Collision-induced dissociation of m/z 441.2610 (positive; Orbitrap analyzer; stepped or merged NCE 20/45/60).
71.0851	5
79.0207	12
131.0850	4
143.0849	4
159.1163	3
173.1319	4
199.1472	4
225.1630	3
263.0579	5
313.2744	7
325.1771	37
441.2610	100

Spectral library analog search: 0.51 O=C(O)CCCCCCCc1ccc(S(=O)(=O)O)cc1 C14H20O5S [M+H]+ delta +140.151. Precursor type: [M+Na]+. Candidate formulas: C25H38O5 (-0.3 ppm), C22H39FO6 (-3.1 ppm), C18H35F5N4O (-3.2 ppm); 19 CHNOPSFCl formulas within 5 ppm. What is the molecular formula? C25H38O5. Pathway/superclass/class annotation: Polyketides; Cyclic polyketides. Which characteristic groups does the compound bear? ester; lactone; alcohol. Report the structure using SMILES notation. C1C(O)CC(=O)OC1CCC1C(C)C=CC2=CC(C)CC(OC(=O)C(C)(C)CC)C21. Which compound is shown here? simvastatin. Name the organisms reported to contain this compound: Neosartorya udagawae, Aspergillus udagawae.
